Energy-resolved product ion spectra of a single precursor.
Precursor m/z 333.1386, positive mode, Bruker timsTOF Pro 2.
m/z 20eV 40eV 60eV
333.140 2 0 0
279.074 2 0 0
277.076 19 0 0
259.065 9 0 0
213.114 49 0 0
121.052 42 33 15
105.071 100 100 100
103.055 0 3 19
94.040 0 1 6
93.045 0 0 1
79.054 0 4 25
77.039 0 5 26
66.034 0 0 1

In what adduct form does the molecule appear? [M+H]+
Q: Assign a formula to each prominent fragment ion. 277.076 C12H13N4O2S+; 105.071 C8H9+; 103.055 C8H7+; 79.054 C6H7+; 77.039 C6H5+
Molecular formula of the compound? C16H20N4O2S
Suggested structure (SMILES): Cc1cccc(CS(=O)(=O)Nc2nn(C(C)(C)C)cc2C#N)c1
Substance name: N-(1-tert-butyl-4-cyano-1H-pyrazol-3-yl)-1-(3-methylphenyl)methanesulfonamide
